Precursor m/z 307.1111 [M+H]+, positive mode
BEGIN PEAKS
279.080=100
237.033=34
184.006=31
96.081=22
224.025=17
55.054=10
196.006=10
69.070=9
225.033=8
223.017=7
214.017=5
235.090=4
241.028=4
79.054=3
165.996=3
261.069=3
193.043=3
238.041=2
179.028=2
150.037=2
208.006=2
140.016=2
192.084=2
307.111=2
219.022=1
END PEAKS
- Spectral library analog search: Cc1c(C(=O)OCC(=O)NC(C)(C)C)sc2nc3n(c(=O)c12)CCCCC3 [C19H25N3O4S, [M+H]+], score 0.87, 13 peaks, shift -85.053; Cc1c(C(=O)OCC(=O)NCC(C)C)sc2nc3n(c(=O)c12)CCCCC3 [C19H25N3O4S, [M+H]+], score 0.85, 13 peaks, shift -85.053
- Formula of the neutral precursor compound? C15H18N2O3S
- Fragment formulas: 279.080 C13H15N2O3S+, 237.033 C10H9N2O3S+, 224.025 C9H8N2O3S+
- Candidate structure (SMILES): CCOC(=O)c1sc2nc3n(c(=O)c2c1C)CCCCC3
- Which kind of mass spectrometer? Orbitrap ID-X
- Which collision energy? 60% (normalized)
